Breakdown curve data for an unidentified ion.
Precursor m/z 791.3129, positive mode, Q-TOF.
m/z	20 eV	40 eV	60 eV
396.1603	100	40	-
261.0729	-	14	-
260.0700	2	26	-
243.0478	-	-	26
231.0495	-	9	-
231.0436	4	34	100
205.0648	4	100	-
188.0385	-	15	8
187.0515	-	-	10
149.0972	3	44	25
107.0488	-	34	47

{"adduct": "[2M+H]+", "formula": "C18H25N3O5S", "smiles": "CC(C)Oc1ccc(CNC(=O)N2CC3(C2)C(C(N)=O)CCS3(=O)=O)cc1", "name": "5,5-dioxo-N2-{[4-(propan-2-yloxy)phenyl]methyl}-5lambda6-thia-2-azaspiro[3.4]octane-2,8-dicarboxamide"}
